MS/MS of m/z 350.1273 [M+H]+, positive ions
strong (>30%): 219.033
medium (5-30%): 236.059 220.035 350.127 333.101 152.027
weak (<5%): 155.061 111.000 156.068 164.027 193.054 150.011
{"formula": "C17H20ClN3O3", "fragments": "333.101 C17H18ClN2O3+, 236.059 C11H11ClN3O+, 219.033 C11H8ClN2O+, 155.061 C10H7N2+, 111.000 C6H4Cl+", "groups": "amide, alcohol, benzene ring, pyrazole, aryl chloride", "smiles": "Cc1c(C(=O)NC2(CO)CCOCC2)cnn1-c1cccc(Cl)c1", "instrument": "Bruker timsTOF Pro 2", "collision_energy": "20/40/60 eV combined", "ccs": "187.6"}
